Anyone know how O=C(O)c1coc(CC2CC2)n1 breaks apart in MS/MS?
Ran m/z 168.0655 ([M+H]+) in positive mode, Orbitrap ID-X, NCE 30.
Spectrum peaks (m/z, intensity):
92.049 79 C6H6N+
96.044 13 C5H6NO+
110.060 100 C6H8NO+
122.060 36 C7H8NO+
140.034 9 C6H6NO3+
168.066 33 C8H10NO3+
